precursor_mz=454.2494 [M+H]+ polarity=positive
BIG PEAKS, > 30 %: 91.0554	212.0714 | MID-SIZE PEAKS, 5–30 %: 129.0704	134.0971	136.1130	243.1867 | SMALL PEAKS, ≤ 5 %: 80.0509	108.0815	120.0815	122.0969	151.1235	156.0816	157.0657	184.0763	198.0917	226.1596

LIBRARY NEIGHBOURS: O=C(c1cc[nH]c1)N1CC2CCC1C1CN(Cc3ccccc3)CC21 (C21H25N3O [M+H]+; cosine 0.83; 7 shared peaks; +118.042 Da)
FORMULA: C29H31N3O2
SMILES: Cc1[nH]c(=O)c(C(=O)N2CC3CCC2C2CN(Cc4ccccc4)CC32)cc1-c1ccccc1
INSTRUMENT: Bruker timsTOF Pro 2
COLLISION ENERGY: 60 eV
CCS: 226.6
